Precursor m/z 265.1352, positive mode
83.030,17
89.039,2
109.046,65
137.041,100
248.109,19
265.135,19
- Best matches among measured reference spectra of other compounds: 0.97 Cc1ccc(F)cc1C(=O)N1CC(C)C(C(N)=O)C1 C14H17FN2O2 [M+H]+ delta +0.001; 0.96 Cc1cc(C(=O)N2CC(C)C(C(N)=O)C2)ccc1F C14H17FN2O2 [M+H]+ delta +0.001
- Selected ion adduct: [M+H]+
- How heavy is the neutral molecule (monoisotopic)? 264.1274
- What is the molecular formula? C14H17FN2O2
- Major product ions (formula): 248.109 C14H15FNO2+; 137.041 C8H6FO+; 109.046 C7H6F+
- What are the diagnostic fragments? 109.046 = fluorobenzyl
- How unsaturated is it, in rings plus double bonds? 7
- Tentative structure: Cc1cc(F)cc(C(=O)N2CC(C)C(C(N)=O)C2)c1
- MS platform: Bruker timsTOF Pro 2
- CE: 20/40/60 eV combined
- CCS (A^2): 160.0
